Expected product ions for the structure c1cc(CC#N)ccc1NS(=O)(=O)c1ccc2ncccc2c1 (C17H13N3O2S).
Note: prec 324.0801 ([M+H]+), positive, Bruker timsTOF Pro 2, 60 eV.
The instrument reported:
strong (>30%): 129.0580 [C9H7N+]
medium (5-30%): 102.0469 128.0499 [C9H6N+] 131.0608 [C8H7N2+]
weak (<5%): 78.0472 [C6H6+] 103.0421 [C7H5N+]
Collision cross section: 165.8
